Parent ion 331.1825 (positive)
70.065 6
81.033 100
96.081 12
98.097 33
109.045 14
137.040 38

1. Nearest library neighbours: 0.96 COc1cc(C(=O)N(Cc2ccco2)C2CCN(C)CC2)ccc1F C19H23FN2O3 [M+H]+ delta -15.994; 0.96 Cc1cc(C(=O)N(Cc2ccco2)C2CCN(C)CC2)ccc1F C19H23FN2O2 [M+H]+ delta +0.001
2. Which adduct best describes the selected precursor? [M+H]+
3. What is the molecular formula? C19H23FN2O2
4. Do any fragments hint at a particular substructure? 109.045 = fluorobenzyl
5. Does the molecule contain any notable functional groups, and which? amide; tertiary amine; benzene ring; piperidine; furan; aryl fluoride
6. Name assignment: 5-fluoro-N-[(furan-2-yl)methyl]-2-methyl-N-(1-methylpiperidin-4-yl)benzamide
7. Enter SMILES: Cc1ccc(F)cc1C(=O)N(Cc1ccco1)C1CCN(C)CC1
8. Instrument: Bruker timsTOF Pro 2
9. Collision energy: 40 eV
10. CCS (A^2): 175.7
